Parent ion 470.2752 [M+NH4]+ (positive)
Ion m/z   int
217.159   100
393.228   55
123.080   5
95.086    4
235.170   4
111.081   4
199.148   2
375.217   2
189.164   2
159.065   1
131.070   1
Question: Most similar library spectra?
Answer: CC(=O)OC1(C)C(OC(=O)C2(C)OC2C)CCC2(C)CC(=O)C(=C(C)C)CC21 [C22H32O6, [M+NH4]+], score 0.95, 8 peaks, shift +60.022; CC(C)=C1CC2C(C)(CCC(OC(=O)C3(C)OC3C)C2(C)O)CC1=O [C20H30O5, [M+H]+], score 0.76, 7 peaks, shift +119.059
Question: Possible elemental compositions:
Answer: C24H36O8 (+0.8 ppm), C17H33F5N4O4 (-1.8 ppm), C18H37N4O7P (+3.1 ppm); 61 CHNOPSFCl formulas within 5 ppm
Question: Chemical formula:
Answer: C24H36O8
Question: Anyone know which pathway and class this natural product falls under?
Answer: Terpenoids / Sesquiterpenoids
Question: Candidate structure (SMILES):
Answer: CC(=O)OC(C)C(C)(O)C(=O)OC1CCC2(C)CC(=O)C(=C(C)C)CC2C1(C)OC(C)=O
Question: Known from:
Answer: Laggera tomentosa, Laggera alata
Question: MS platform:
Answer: Orbitrap ID-X
Question: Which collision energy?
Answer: NCE 15%
